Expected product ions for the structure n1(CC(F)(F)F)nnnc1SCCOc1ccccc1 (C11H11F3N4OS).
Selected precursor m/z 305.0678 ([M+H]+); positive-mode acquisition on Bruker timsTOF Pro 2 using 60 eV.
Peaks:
77.0388 100 C6H5+
91.0545 41 C7H7+
68.9948 36 CF3+
97.0112 26
103.0547 20 C8H7+
93.0712 9
125.0062 6
137.0326 5
94.0415 4
121.0652 4 C8H9O+
87.0353 3
83.0104 2 C2H2F3+
117.0255 2
86.0059 2
Collision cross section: 160.2
